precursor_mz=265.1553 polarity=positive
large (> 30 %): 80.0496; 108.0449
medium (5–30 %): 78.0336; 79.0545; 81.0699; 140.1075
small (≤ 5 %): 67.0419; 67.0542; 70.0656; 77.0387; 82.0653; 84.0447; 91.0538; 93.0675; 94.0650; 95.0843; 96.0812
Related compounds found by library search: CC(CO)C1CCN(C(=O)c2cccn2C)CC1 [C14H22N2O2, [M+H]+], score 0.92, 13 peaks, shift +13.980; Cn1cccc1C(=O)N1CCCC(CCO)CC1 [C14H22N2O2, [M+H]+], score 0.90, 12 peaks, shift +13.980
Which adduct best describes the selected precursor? [M+H]+
Formulas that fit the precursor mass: C14H20N2O3 (+2.4 ppm), C12H25O4P (-3.9 ppm), C13H25ClO3 (-4.5 ppm), C9H21ClN6O (+5.6 ppm), C8H21N6O2P (+6.3 ppm); 12 CHNOPSFCl formulas within 10 ppm
What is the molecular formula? C14H20N2O3
Key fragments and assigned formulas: 140.1075 C8H14NO+, 108.0449 C6H6NO+, 80.0496 C5H6N+, 79.0545 C6H7+, 78.0336 C5H4N+
Which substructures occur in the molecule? carboxylic acid, amide, piperidine
Report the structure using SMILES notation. Cn1cccc1C(=O)N1CCCCC1CCC(=O)O
MS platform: Bruker timsTOF Pro 2
Which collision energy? 60 eV
CCS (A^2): 156.8
